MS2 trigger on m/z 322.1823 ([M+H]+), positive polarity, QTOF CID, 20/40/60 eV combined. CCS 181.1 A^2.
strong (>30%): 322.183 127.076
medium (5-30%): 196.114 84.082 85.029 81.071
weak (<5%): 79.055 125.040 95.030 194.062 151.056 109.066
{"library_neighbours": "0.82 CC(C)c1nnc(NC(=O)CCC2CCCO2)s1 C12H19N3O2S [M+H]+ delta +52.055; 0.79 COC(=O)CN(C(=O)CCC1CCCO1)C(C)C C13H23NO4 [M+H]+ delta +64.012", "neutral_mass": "321.1740", "candidate_formulas": "C11H24FN7OS (+1.0 ppm), C13H28ClN5S (-1.2 ppm), C18H24FNO3 (+3.1 ppm), C12H25FN5O2P (+6.3 ppm), C15H28FNO3S (-7.4 ppm); 21 CHNOPSFCl formulas within 10 ppm", "formula": "C18H24FNO3", "precursor_ion": "C18H25FNO3+", "smiles": "O=C(CCC1CCCO1)N1CCC(Oc2ccc(F)cc2)CC1"}
